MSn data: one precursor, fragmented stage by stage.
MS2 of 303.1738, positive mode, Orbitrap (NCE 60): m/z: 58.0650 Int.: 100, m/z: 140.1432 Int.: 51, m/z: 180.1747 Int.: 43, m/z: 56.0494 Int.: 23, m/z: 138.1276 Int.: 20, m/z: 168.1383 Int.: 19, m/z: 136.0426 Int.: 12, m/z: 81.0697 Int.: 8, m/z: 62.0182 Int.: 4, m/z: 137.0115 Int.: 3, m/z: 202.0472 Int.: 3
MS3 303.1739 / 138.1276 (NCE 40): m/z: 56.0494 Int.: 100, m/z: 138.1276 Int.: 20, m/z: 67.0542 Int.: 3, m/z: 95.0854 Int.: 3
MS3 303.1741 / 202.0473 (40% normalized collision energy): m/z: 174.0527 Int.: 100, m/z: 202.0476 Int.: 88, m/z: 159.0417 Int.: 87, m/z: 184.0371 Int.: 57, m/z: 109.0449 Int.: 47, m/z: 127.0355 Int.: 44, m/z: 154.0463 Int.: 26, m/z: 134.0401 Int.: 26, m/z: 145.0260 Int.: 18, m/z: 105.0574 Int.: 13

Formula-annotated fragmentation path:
C14H27N2O3S+, minus C5H11NO3S gives C9H16N+
Ion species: [M+H]+
Proposed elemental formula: C14H26N2O3S
Compound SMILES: C1CCC2(C1)CCN(C(=O)C(C)(C)NS(C)(=O)=O)CC2
